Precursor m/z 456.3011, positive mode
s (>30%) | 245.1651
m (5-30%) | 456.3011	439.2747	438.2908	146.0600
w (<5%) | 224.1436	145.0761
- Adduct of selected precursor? [M+H]+
- Monoisotopic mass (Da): 455.2937
- Molecular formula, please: C30H37N3O
- Substructures: amide; primary amine; benzene ring; pyridine
- Candidate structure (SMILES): C(=O)(C1CC1c1ccccn1)N(CC(N)C(C)CC)c1ccc(-c2ccc(CCC)cc2)cc1
- Molecule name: (1R,2R)-2-PCCA
- Instrument: Orbitrap ID-X
- Which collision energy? NCE 20
